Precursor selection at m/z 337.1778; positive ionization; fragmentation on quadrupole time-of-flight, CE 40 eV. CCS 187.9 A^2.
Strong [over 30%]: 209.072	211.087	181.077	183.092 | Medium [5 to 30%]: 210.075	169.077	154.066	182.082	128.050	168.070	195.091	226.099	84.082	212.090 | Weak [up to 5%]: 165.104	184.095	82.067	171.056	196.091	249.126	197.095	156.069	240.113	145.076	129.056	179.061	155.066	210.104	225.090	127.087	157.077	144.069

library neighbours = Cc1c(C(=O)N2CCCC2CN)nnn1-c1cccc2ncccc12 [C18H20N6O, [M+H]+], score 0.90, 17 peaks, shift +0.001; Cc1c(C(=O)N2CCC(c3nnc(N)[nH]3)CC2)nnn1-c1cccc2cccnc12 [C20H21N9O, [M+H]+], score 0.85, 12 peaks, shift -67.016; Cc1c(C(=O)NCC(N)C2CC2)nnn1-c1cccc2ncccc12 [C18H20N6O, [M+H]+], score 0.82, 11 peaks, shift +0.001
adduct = [M+H]+
formula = C18H20N6O
smiles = Cc1c(C(=O)N2CCC(CN)C2)nnn1-c1cccc2ncccc12
